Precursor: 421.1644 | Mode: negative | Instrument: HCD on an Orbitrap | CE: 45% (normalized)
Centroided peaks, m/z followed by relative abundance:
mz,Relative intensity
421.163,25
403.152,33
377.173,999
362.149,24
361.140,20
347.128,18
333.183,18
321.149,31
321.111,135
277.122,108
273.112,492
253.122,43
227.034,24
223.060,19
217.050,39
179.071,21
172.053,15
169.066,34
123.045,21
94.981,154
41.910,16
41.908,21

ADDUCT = [M-H]-
NEUTRAL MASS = 422.1729
FORMULA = C25H26O6
CLASS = 1-benzopyrans
SMILES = CC1Oc2c(c(O)c3c(c2C(CC(=O)O)c2ccccc2)OC(C)(C)C=C3)C(=O)C1C
NAME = 3-[(7S,8S)-5-hydroxy-2,2,7,8-tetramethyl-6-oxo-7,8-dihydropyrano[3,2-g]chromen-10-yl]-3-phenylpropanoic acid
MAIN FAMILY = Calophyllaceae
